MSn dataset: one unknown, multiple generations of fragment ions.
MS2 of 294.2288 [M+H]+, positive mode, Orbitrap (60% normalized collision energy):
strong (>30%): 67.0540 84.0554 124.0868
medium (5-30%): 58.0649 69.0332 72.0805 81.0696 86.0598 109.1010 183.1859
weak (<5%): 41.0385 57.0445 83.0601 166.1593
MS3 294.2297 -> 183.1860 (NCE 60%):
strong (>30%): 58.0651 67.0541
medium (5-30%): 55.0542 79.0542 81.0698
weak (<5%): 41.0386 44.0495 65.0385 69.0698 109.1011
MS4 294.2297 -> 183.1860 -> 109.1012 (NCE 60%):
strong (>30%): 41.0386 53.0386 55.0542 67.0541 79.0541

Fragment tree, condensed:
C15H28N5O+ -(C4H5N3O)-> C11H23N2+ -(C3H10N2)-> C8H13+
{"formula": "C15H27N5O", "smiles": "CC(C)(C(=O)NCC1CCC(CN)CC1)n1ccc(N)n1", "name": "2-(3-amino-1H-pyrazol-1-yl)-2-methyl-N-{[(1r,4r)-4-(aminomethyl)cyclohexyl]methyl}propanamide"}
